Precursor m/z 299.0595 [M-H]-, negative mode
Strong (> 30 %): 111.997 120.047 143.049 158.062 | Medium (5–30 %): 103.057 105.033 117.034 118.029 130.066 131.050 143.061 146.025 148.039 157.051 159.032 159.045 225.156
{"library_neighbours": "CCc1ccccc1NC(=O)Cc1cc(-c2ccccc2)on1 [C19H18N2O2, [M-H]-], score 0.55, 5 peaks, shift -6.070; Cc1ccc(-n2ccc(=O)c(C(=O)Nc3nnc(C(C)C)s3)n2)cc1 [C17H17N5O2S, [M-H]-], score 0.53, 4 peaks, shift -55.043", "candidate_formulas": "C8H15Cl2FN6O (-0.2 ppm), C16H13ClN2O2 (+0.7 ppm), C10H13F4N2O2P (+5.7 ppm), C17H8N4O2 (+6.8 ppm); 56 CHNOPSFCl formulas within 10 ppm", "formula": "C16H13ClN2O2", "fragments": "158.062 C10H8NO-; 131.050 C9H7O-; 120.047 C7H6NO-; 118.029 C7H4NO-; 111.997 C5H3ClN-", "rdbe": "11", "smiles": "c1nccc(C(=O)NCc2cccc(OCC#C)c2)c1Cl", "instrument": "Bruker timsTOF Pro 2", "collision_energy": "40 eV", "ccs": "171.8"}
